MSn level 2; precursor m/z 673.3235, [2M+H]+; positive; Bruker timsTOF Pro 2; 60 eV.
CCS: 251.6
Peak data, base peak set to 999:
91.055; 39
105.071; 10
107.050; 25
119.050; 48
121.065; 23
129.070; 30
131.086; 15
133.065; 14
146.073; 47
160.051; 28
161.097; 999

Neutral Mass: 336.1586
Precursor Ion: C38H41N8O4+
Fragments: 161.097 C11H13O+; 119.050 C8H7O+; 91.055 C7H7+
Diagnostic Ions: 91.055 = benzyl/tropylium
Formula: C19H20N4O2
Rdbe: 12
Groups: amide, methoxy, benzene ring, pyrazole, pyrimidine
Smiles: COc1ccc(C(NC(=O)c2cnn3ccc(C)nc23)C2CC2)cc1
